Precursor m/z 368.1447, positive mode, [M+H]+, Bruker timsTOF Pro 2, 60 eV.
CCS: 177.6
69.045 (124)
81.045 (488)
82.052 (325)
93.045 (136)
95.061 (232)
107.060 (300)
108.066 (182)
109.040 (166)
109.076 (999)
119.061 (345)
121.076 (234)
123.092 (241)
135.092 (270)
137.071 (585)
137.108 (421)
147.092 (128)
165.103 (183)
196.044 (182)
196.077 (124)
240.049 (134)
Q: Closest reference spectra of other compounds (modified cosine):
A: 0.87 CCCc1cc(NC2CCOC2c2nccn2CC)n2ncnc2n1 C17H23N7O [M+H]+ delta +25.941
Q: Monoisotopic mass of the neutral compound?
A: 367.1368
Q: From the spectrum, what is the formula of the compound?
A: C15H16F3N7O
Q: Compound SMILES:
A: CCn1ccnc1C1OCCC1Nc1ccc2nnc(C(F)(F)F)n2n1
